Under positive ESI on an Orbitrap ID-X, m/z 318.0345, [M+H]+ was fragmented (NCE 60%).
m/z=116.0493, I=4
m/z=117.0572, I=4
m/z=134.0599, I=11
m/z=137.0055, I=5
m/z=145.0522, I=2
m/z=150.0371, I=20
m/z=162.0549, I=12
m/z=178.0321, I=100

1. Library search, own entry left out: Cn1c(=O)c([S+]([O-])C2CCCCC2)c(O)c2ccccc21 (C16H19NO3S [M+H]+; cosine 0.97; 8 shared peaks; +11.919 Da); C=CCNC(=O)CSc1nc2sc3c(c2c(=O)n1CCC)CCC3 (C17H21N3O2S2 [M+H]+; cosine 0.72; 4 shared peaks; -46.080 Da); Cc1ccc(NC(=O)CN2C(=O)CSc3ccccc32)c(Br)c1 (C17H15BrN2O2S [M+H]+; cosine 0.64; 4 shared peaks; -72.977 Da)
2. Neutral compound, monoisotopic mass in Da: 317.0277
3. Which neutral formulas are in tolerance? C16H12ClNO2S (-1.6 ppm), C8H14Cl2FN5OS (-2.5 ppm), C12H13FNO4PS (-4.6 ppm); 36 CHNOPSFCl formulas within 5 ppm
4. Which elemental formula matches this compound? C16H12ClNO2S
5. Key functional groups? benzene ring, pyridine, aryl chloride
6. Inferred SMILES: Cn1c(=O)c(Sc2ccc(Cl)cc2)c(O)c2ccccc21
7. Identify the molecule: 3-[(4-chlorophenyl)sulfanyl]-4-hydroxy-1-methyl-2(1H)-quinolinone
